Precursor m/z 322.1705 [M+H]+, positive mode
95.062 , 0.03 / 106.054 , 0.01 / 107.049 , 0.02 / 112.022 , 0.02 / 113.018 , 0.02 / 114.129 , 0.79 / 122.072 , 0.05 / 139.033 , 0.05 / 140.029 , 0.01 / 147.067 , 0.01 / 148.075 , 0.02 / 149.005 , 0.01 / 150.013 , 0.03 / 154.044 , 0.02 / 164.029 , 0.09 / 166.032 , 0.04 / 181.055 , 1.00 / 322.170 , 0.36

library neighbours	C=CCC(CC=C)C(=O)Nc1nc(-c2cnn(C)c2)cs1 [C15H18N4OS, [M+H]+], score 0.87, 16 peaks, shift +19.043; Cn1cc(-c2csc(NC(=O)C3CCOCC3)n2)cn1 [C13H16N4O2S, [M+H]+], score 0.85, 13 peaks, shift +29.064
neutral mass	321.1623
formula	C15H23N5OS
smiles	CNC(CC(C)(C)C)C(=O)Nc1nc(-c2cnn(C)c2)cs1
name	4,4-dimethyl-N-[4-(1-methyl-1H-pyrazol-4-yl)-1,3-thiazol-2-yl]-2-(methylamino)pentanamide
instrument	Bruker timsTOF Pro 2
collision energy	20/40/60 eV combined
ccs	185.5
